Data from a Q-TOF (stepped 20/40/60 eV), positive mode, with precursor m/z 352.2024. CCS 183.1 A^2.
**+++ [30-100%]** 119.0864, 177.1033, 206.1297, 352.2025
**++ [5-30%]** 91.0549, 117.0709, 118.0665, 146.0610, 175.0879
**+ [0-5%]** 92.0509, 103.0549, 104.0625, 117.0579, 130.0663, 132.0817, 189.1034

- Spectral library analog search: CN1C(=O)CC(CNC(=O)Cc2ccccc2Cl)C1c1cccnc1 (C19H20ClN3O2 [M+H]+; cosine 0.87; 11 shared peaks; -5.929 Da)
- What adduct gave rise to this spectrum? [M+H]+
- Candidate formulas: C21H25N3O2 (+1.3 ppm), C18H26FN3O3 (-2.0 ppm), C11H23F2N9O2 (+2.4 ppm), C18H29ClF3N (+3.0 ppm), C10H25N9O5 (-7.8 ppm); 32 CHNOPSFCl formulas within 10 ppm
- What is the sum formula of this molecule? C21H25N3O2
- Identify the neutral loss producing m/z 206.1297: C10H10O
- Any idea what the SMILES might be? CCc1ccccc1CC(=O)NCC1CC(=O)N(C)C1c1cccnc1
